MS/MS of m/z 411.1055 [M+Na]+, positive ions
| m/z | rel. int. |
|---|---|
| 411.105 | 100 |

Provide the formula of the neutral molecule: C20H20O8
Instrument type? Orbitrap ID-X
CE: NCE 20
